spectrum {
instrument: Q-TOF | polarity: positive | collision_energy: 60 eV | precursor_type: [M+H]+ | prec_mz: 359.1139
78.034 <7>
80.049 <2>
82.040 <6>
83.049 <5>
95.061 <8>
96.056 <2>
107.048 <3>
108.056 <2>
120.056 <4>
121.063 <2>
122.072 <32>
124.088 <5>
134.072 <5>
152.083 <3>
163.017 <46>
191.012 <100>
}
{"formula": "C15H14F4N4O2", "smiles": "O=C(NCC1CCOC1c1ncn[nH]1)c1cc(C(F)(F)F)ccc1F", "name": "2-fluoro-N-{[(2S,3S)-2-(1H-1,2,4-triazol-5-yl)oxolan-3-yl]methyl}-5-(trifluoromethyl)benzamide"}
